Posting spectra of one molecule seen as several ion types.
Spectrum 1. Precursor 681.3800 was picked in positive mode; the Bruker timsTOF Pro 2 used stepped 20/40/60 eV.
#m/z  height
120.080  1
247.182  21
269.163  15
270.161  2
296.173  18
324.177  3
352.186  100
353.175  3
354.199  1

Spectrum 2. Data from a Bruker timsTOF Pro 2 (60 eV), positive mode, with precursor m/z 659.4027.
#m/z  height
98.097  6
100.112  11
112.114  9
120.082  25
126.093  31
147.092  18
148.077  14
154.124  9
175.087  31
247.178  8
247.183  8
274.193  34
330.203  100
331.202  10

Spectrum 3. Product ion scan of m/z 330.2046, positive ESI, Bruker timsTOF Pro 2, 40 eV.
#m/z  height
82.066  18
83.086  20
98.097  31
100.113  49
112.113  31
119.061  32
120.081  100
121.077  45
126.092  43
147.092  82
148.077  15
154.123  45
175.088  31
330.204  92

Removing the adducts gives 329.1954 from 681.3800 as [2M+Na]+; 329.1977 from 659.4027 as [2M+H]+; 329.1973 from 330.2046 as [M+H]+.
Formula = C16H23N7O
Fragments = from the [M+H]+ precursor, 154.123 C9H16NO+; 147.092 C9H11N2+; 121.077 C7H9N2+; 120.081 C8H10N+; 100.113 C6H14N+
Smiles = O=C(C1CCCN(c2ccc3nnnn3n2)C1)N1CCCCCC1
Name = 1-(1-{[1,2,3,4]tetrazolo[1,5-b]pyridazin-6-yl}piperidine-3-carbonyl)azepane
